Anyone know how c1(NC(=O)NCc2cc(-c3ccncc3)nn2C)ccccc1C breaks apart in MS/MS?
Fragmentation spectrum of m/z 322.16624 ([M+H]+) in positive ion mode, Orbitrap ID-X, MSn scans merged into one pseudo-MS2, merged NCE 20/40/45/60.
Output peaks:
intense [> 30 %]: 172.08688 [C10H10N3+] 215.09278 [C11H11N4O+] 322.16554 [C18H20N5O+]. moderate [5–30 %]: 189.11337 [C10H13N4+] 173.09478 [C10H11N3+] 160.08682 [C9H10N3+] 105.04463 [C6H5N2+]. faint [≤ 5 %]: 117.05719 [C8H7N+] 145.07593 [C9H9N2+] 130.06505 79.04156 [C5H5N+].
